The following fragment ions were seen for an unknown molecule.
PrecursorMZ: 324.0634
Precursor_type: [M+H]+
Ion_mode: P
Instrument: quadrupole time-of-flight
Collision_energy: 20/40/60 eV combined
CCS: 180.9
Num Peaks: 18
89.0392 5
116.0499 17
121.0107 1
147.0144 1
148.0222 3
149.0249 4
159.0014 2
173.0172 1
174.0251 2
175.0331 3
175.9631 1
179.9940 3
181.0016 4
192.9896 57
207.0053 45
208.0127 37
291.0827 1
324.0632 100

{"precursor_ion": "C17H14N3S2+", "formula": "C17H13N3S2", "rdbe": "13", "smiles": "N#Cc1ccc(CSc2ncnc3sc4c(c23)CCC4)cc1"}
